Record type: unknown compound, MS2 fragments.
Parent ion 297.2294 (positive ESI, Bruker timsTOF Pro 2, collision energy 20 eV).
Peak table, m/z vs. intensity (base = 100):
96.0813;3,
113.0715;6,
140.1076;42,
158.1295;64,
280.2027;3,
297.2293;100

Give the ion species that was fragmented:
[M+H]+
Formula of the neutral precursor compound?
C15H28N4O2
Structure, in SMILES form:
C1CC(CC(=O)N2CCN(C(=O)N(C)C)CC2)CCCN1
Name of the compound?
4-[2-(azepan-4-yl)acetyl]-N,N-dimethylpiperazine-1-carboxamide
